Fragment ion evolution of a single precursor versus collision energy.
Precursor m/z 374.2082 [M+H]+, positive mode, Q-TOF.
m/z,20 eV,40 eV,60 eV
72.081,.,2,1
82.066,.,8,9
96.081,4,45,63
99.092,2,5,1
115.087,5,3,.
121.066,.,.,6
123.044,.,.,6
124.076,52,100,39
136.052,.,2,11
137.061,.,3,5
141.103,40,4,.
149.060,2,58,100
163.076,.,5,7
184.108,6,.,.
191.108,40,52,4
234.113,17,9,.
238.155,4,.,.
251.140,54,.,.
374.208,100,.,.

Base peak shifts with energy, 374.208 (C20H28N3O4+) first, then 149.060 (C9H9O2+) at the top of the ramp.
Fragments	251.140 C13H19N2O3+, 234.113 C13H16NO3+, 191.108 C12H15O2+, 149.060 C9H9O2+, 141.103 C7H13N2O+, 136.052 C6H6N3O+, 124.076 C7H10NO+, 96.081 C6H10N+
Formula	C20H27N3O4
Smiles	CC(C)(CNC(=O)NC1CC(=O)N(C2CC2)C1)c1ccc2c(c1)OCCO2
